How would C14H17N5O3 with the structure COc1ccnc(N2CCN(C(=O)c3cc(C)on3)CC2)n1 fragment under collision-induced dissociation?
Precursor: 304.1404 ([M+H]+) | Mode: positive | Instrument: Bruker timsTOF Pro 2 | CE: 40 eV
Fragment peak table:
152.0827:100 109.0404:57 126.0670:52 110.0245:41 179.0922:32 153.0668:24 178.0981:24 221.1041:23 138.0671:13 150.0671:11 83.0606:9 96.0449:8 164.0830:7 70.0291:6 95.0611:6
Collision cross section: 165.6
